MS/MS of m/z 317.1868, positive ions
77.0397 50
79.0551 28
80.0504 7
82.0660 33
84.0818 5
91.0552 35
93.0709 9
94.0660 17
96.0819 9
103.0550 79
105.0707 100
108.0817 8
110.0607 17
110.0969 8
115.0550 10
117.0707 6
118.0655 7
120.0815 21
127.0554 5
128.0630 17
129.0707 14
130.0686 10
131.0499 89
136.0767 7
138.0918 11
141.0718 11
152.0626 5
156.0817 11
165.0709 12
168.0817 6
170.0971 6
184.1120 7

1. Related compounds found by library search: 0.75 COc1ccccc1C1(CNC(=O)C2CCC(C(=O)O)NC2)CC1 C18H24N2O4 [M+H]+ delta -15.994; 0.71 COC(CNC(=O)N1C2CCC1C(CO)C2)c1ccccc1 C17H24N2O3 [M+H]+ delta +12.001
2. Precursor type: [M+H]+
3. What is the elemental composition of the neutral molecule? C18H24N2O3
4. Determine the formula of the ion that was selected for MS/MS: C18H25N2O3+
5. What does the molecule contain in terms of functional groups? amide; lactam; methoxy; benzene ring
6. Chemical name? 2-[3-(methoxymethyl)phenyl]-N-{6-oxo-5-azaspiro[3.5]nonan-9-yl}acetamide
7. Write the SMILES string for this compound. c1ccc(COC)cc1CC(=O)NC1CCC(=O)NC12CCC2
8. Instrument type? Bruker timsTOF Pro 2
9. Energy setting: 60 eV
10. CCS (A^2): 167.4
